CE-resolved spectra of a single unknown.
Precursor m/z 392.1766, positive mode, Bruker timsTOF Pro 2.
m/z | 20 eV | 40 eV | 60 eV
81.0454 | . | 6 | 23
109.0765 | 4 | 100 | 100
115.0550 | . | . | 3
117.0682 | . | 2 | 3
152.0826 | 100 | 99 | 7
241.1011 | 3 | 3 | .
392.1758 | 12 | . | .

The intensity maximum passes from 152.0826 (C7H10N3O+) at low energy to 109.0765 (C6H9N2+) at high energy.
Adduct: [M+H]+
Formula: C18H25N5O3S
Smiles: CCn1ccnc1CNC(=O)N1CCc2c(cccc2S(=O)(=O)N(C)C)C1
